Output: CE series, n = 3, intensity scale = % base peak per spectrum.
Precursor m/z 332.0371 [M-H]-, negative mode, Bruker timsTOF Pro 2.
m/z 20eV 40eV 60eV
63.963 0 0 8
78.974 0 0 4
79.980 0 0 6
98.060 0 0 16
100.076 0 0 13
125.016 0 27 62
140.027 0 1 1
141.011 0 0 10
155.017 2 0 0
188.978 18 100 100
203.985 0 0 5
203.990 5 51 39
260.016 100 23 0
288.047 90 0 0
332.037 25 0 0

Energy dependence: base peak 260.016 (C10H11ClNO3S-) at low CE -> 188.978 (C7H6ClO2S-) at high CE.
Which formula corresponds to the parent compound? C13H16ClNO5S
SMILES: Cc1c(Cl)cc(S(=O)(=O)N2CCC(O)C2C)cc1C(=O)O
